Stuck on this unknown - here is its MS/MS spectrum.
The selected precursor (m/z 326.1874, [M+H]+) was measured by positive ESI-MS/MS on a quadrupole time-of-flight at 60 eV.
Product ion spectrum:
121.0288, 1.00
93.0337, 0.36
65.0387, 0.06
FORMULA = C19H23N3O2
SMILES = O=C(c1ccc(OCC2CC2)cc1)N1CCCC(c2ccn[nH]2)C1
